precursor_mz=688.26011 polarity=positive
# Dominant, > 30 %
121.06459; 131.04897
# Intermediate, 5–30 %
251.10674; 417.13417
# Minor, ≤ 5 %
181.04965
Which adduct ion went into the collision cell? [M+NH4]+. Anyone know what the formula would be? C34H38O14. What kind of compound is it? Prenol lipids / Terpene glycosides. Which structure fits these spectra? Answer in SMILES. c1cc(O)ccc1CCOC(=O)CC1C(C(=O)OC)=COC(OC2OC(CO)C(O)C(O)C2O)C1=CCOC(=O)C=Cc1ccccc1. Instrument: Orbitrap ID-X. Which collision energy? 20% (normalized).
